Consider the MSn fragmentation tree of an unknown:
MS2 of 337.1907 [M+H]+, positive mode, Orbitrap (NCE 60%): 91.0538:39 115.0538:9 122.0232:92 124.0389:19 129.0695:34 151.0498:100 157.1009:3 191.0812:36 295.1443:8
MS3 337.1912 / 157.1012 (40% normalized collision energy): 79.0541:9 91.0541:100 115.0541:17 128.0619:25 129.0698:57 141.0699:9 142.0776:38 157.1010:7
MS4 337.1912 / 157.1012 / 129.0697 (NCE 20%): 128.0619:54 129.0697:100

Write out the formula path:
C21H25N2O2+, minus C9H12N2O2 gives C12H13+, minus C2H4 gives C10H9+
{"formula": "C21H24N2O2", "smiles": "CC(C)Oc1ccc(C(=O)N2CC3(CC(c4ccccc4)C3)C2)cn1", "name": "6-phenyl-2-[6-(propan-2-yloxy)pyridine-3-carbonyl]-2-azaspiro[3.3]heptane"}
